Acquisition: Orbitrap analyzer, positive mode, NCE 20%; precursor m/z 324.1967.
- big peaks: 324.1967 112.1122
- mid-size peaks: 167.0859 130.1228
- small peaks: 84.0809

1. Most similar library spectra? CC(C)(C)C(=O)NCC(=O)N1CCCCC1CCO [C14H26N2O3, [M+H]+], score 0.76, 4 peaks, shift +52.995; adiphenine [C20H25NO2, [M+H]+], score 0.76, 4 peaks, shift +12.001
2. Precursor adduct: [M+H]+
3. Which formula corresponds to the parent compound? C21H25NO2
4. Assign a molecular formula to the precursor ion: C21H26NO2+
5. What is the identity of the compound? piperidolate
6. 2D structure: CCN1CCCC(OC(=O)C(c2ccccc2)c2ccccc2)C1
